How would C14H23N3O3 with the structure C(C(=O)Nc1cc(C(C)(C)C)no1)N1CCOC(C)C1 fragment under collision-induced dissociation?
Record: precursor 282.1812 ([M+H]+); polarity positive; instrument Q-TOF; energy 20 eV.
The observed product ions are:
Abundant:
114.092; 282.182; 226.120
Less abundant:
159.114; 185.093; 142.087
Low abundance:
160.098
Ion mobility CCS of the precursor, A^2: 176.0
